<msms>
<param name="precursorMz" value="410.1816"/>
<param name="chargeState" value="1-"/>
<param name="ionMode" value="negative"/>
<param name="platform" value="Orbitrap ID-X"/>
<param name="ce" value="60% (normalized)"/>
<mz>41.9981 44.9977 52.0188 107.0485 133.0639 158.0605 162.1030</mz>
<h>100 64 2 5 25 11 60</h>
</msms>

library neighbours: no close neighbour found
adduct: [M+HCOO]-
formula: C20H23N5O2
rdbe: 12
smiles: O=C(Nc1ccc(N2CCCC2)nc1)NC1CC(=O)N(c2ccccc2)C1
